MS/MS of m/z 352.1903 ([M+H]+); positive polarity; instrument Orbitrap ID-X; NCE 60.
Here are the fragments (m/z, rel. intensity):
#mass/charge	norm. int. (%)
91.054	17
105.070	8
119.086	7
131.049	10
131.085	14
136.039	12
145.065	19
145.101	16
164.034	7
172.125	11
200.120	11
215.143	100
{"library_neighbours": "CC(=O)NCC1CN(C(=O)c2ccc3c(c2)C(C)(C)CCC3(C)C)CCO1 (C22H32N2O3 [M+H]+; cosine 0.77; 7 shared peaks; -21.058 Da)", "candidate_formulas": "C20H27F2NS (-0.6 ppm), C22H25NO3 (-1.2 ppm), C16H26N5O2P (+1.7 ppm); 21 CHNOPSFCl formulas within 5 ppm", "formula": "C22H25NO3", "smiles": "CC1(C)CCC(C)(C)c2cc(C(=O)Nc3ccc(C(=O)O)cc3)ccc21"}
